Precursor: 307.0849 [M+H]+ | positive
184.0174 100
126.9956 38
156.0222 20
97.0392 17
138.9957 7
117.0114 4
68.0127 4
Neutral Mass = 306.0787
Formula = C13H14N4O3S
Precursor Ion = C13H15N4O3S+
Fragments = 184.0174 C6H6N3O2S+; 156.0222 C5H6N3OS+; 138.9957 C5H3N2OS+; 126.9956 C4H3N2OS+; 97.0392 C4H5N2O+
Smiles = O=C(CSc1nc(=O)cc(N)[nH]1)Nc1cccc(OC)c1
Instrument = Orbitrap ID-X
Collision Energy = stepped or merged NCE 15/20/60
